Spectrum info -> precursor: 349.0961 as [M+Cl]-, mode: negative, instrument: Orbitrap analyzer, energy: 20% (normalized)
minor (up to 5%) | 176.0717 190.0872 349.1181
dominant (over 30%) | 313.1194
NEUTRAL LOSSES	ClH (hydrogen chloride) to 313.1194
FORMULA	C17H18N2O4
SMILES	CC(C)(NC(=O)c1cccc(OCc2cccnc2)c1)C(=O)O
